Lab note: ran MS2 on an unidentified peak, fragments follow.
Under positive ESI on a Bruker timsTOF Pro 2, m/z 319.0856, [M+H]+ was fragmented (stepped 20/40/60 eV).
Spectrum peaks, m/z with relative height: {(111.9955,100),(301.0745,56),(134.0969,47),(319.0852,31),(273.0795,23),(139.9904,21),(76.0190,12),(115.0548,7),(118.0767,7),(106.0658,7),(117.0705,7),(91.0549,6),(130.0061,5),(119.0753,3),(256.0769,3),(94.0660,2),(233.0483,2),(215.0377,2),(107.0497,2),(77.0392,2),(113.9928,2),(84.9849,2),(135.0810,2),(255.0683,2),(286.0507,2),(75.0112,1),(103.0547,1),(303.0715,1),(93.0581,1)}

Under [M+H]+, neutral M equals 319.0856 - 1.0073 = 318.0783 Da.
formula_candidates=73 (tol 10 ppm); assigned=C16H15ClN2O3; error=+3.8 ppm; rdbe=10
Can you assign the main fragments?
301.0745 C16H14ClN2O2+, loss of water (H2O)
273.0795 C15H14ClN2O+, loss of formic acid (or H2O + CO) (CH2O2)
139.9904 C6H3ClNO+, loss of C10H13NO2
134.0969 C9H12N+, loss of C7H4ClNO3
111.9955 C5H3ClN+, loss of C11H13NO3
Portions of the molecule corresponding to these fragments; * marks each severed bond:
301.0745 *C(=O)C(C)(C)c1ccc(NC(=O)c2ccc(Cl)cn2)cc1
273.0795 *C(C)(C)c1ccc(NC(=O)c2ccc(Cl)cn2)cc1
139.9904 *C(=O)c1ccc(Cl)cn1
134.0969 *Nc1ccc(C(*)(C)C)cc1
Which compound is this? 2-[4-(5-chloropyridine-2-amido)phenyl]-2-methylpropanoic acid, C16H15ClN2O3, SMILES OC(=O)C(C)(C)c1ccc(NC(=O)c2ccc(Cl)cn2)cc1.
